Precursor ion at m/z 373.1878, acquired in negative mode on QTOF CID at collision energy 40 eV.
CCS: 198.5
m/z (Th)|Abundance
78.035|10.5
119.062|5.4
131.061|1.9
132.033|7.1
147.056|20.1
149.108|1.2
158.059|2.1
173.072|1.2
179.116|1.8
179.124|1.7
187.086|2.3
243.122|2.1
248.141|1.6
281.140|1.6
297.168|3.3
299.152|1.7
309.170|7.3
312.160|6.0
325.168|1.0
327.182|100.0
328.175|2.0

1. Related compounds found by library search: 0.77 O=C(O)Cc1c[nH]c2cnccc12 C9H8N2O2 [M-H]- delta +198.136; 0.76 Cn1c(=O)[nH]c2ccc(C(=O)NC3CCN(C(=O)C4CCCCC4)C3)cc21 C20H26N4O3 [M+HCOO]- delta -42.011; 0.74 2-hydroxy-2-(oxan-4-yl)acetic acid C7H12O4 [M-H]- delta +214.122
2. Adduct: [M+HCOO]-
3. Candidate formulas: C18H24N4O2 (-1.0 ppm), C11H29FN6S2 (+5.1 ppm), C11H29N4O5P (+6.2 ppm); 29 CHNOPSFCl formulas within 10 ppm
4. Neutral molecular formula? C18H24N4O2
5. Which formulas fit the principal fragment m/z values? 327.182 C18H23N4O2-; 309.170 C18H21N4O-; 147.056 C8H7N2O-; 132.033 C7H4N2O-; 119.062 C7H7N2-; 78.035 C5H4N-
6. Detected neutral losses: CH2O2 (formic acid from the adduct) to 327.182
7. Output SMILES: CCn1cc(C(=O)NC(C)c2cccnc2)c(C2CCOCC2)n1
